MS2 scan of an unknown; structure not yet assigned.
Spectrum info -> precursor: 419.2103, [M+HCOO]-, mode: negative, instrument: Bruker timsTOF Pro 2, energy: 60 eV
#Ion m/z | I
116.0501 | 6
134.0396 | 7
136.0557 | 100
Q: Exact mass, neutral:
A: 374.2118
Q: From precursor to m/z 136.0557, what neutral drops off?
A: C13H21N3O4
Q: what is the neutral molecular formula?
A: C20H27FN4O2
Q: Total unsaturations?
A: 9
Q: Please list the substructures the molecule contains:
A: amide, tertiary amine, benzene ring, morpholine, pyrazole, aryl fluoride
Q: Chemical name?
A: 1-tert-butyl-N-[2-(3-fluorophenyl)-2-(morpholin-4-yl)ethyl]-1H-pyrazole-4-carboxamide
Q: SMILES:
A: CC(C)(C)n1cc(C(=O)NCC(c2cccc(F)c2)N2CCOCC2)cn1
